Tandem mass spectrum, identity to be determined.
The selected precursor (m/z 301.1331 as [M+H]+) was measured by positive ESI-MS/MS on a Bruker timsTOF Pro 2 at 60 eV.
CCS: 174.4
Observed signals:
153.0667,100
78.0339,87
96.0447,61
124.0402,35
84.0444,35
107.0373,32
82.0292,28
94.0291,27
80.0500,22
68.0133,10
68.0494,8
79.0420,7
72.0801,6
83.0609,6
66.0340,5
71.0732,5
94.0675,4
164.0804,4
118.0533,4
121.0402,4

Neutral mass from [M+H]+: 301.1331 - 1.0073 = 300.1258 Da.
formula_candidates=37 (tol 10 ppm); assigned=C12H20N4O3S; error=+0.7 ppm; rdbe=5
Formulas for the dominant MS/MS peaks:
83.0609 C4H7N2+, loss of C8H14N2O3S
80.0500 C5H6N+, loss of C7H15N3O3S
79.0420 C5H5N+, loss of C7H16N3O3S
78.0339 C5H4N+, loss of C7H17N3O3S
72.0801 C4H10N+, loss of C8H11N3O3S
68.0494 C4H6N+, loss of C8H15N3O3S
66.0340 C4H4N+, loss of C8H17N3O3S
Verdict: CNC(=O)c1cc(S(=O)(=O)N2CC(N(C)C)C2)cn1C (formula C12H20N4O3S).
